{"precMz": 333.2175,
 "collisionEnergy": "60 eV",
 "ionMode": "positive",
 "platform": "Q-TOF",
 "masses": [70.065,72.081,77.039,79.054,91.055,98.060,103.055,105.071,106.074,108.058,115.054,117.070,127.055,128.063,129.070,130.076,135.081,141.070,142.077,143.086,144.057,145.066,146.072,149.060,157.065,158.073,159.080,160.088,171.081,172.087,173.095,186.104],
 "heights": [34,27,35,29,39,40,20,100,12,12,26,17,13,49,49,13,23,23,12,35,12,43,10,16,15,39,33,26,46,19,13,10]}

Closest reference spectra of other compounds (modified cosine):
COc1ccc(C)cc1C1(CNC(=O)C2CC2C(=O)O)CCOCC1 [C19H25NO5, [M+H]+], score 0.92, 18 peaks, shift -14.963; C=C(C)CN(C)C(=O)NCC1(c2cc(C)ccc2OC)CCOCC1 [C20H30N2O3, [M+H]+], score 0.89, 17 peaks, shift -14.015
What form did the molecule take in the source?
[M+H]+
Exact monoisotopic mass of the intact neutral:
332.2100
Which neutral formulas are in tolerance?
C19H28N2O3 (+0.7 ppm), C17H33O4P (-4.3 ppm), C17H27F3N2O (+8.1 ppm), C16H32N2O3S (-9.5 ppm); 17 CHNOPSFCl formulas within 10 ppm
State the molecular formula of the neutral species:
C19H28N2O3
Can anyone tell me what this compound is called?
1-{[4-(2-methoxy-5-methylphenyl)oxan-4-yl]methyl}-3-methyl-3-(prop-2-en-1-yl)urea
In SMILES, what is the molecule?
C=CCN(C)C(=O)NCC1(c2cc(C)ccc2OC)CCOCC1
